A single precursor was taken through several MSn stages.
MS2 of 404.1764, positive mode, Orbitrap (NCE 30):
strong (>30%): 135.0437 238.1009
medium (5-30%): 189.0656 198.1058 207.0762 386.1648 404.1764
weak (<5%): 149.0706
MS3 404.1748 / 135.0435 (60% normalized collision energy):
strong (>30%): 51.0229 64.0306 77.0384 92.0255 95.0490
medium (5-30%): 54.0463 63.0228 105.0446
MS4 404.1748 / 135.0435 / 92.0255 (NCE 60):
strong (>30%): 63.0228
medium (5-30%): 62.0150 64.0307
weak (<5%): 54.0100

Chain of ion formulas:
C19H26N5O3S+, minus C11H19N5OS gives C8H7O2+, minus C2H3O gives C6H4O+
{"adduct": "[M+H]+", "formula": "C19H25N5O3S", "smiles": "C(Sc1nnc(C2CCCCC2)n1C)C(=O)NNC(=O)c1ccc(OC)cc1"}
